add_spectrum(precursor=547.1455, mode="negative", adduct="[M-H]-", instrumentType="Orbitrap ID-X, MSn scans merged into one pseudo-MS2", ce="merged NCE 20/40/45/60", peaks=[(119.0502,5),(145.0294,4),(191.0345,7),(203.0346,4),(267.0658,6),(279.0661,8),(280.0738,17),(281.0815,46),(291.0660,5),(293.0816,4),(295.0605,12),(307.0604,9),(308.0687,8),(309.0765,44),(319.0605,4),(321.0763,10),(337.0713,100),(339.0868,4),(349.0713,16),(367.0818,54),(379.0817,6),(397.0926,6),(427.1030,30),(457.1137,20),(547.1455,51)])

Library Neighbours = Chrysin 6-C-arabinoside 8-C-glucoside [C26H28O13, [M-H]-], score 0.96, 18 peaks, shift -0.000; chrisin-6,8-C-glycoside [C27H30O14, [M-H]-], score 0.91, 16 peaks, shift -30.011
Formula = C26H28O13
Fragments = 457.1137 C23H21O10-; 427.1030 C22H19O9-; 367.0818 C20H15O7-; 349.0713 C20H13O6-; 337.0713 C19H13O6-; 309.0765 C18H13O5-; 281.0815 C17H13O4-; 280.0738 C17H12O4-
Rdbe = 13
Np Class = Shikimates and Phenylpropanoids / Flavonoids / Flavones
Smiles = O=c1cc(-c2ccccc2)oc2c(C3OCC(O)C(O)C3O)c(O)c(C3OC(CO)C(O)C(O)C3O)c(O)c12
Name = Chrysin 6-C-glucoside 8-C-arabinoside
Reported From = Scutellaria baicalensis
